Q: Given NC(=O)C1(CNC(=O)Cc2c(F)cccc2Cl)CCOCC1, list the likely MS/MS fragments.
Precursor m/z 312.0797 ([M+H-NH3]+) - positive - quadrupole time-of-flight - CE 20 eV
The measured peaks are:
+++ > 30 %: 97.0649 [C6H9O+] / 284.0851 [C14H16ClFNO2+] / 254.0745 [C13H14ClFNO+] / 114.0912 [C6H12NO+]. ++ 5–30 %: 188.0269 [C8H8ClFNO+] / 84.0804 [C5H10N+] / 312.0819 [C15H16ClFNO3+] / 96.0812 [C6H10N+] / 266.0745 [C14H14ClFNO+] / 143.0061 [C7H5ClF+]. + ≤ 5 %: 98.0606 [C5H8NO+].
